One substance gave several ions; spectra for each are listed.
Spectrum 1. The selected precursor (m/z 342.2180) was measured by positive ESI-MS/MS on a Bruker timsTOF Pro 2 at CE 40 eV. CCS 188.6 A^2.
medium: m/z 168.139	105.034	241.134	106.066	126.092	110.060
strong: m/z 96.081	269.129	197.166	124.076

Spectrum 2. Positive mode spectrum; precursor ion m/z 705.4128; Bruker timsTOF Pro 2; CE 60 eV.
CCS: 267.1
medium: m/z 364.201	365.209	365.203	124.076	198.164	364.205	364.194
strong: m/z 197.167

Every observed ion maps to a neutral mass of 341.2107 from 342.2180 as [M+H]+, 341.2118 from 705.4128 as [2M+Na]+.
Question: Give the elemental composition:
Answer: C20H27N3O2
Question: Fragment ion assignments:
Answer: from the [2M+Na]+ precursor, 197.167 C11H21N2O+; 124.076 C7H10NO+
Question: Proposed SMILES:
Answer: CCN(CC)C(=O)C1CCN(Cc2cc(-c3ccccc3)on2)CC1
